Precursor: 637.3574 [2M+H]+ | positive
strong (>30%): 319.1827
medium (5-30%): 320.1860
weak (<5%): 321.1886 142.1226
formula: C18H23FN2O2
smiles: CC1(C)C(NC(=O)NC2CCc3ccc(F)cc32)C2CCOC21
name: 3-{7,7-dimethyl-2-oxabicyclo[3.2.0]heptan-6-yl}-1-(6-fluoro-2,3-dihydro-1H-inden-1-yl)urea
instrument: Bruker timsTOF Pro 2
collision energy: 20 eV
ccs: 254.6
